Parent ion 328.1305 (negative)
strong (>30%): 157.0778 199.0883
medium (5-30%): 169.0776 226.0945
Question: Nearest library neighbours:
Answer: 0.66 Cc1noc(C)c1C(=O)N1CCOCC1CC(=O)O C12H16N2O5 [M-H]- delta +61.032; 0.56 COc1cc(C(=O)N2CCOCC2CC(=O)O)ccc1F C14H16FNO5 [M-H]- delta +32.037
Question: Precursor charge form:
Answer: [M-H]-
Question: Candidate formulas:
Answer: C17H19N3O4 (+0.7 ppm), C10H25ClN5O3P (-1.8 ppm), C14H23ClF3NO2 (+2.5 ppm), C12H20ClN7O2 (+3.3 ppm); 48 CHNOPSFCl formulas within 10 ppm
Question: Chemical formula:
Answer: C17H19N3O4
Question: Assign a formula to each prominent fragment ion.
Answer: 199.0883 C12H11N2O-, 169.0776 C11H9N2-, 157.0778 C10H9N2-
Question: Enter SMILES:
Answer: C1(CC(=O)O)COCCN1C(=O)c1ccc(-n2cc(C)cn2)cc1
Question: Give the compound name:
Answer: 2-{4-[4-(4-methyl-1H-pyrazol-1-yl)benzoyl]morpholin-3-yl}acetic acid
Question: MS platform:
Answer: Bruker timsTOF Pro 2
Question: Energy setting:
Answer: 40 eV
Question: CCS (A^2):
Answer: 200.8
